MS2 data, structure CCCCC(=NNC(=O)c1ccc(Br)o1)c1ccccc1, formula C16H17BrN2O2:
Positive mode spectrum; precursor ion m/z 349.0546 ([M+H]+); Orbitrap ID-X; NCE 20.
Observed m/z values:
- abundant (30-100%): 349.0543 [C16H18BrN2O2+], 160.1120 [C11H14N+]
- less abundant (5-30%): 189.9498 [C5H5BrNO2+], 143.0855 [C11H11+], 104.0494 [C7H6N+]
- low abundance (0-5%): 203.1179 [C12H15N2O+], 128.0620 [C10H8+], 91.0541
